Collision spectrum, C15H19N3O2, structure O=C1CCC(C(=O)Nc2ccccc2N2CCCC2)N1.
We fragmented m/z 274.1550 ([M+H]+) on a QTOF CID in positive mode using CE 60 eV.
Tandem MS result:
mz,intensity,formula
77.0392,16,C6H5+
84.0448,100,C4H6NO+
92.0499,11,C6H6N+
94.0653,27,C6H8N+
108.0689,15,C6H8N2+
118.0653,10,C8H8N+
119.0605,58,C7H7N2+
121.0763,32,C7H9N2+
131.0601,25,C8H7N2+
132.0695,26,C8H8N2+
157.0764,8,C10H9N2+
161.1071,22,C10H13N2+
